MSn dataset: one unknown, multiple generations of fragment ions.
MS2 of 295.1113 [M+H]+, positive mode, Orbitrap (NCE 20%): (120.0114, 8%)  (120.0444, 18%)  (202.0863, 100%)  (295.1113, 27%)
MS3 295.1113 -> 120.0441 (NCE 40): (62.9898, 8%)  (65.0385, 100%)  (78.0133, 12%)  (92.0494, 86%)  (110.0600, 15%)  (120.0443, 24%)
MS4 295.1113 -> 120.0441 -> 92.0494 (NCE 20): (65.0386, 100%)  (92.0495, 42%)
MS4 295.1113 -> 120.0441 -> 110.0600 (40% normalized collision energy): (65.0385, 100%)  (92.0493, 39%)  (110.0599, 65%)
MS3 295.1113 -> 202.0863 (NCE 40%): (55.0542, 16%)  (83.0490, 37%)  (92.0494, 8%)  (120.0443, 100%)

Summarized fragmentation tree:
C14H19N2O3S+ -(C7H13NO2S)-> C7H6NO+ -(CO)-> C6H6N+
C14H19N2O3S+ -(C2H7NOS)-> C12H12NO2+
Q: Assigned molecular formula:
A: C14H18N2O3S
Q: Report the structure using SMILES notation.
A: N(C(=O)C1CC1C)c1ccc(C(=O)N=S(C)(C)=O)cc1
Q: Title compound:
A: N-[dimethyl(oxo)-lambda6-sulfanylidene]-4-(2-methylcyclopropaneamido)benzamide
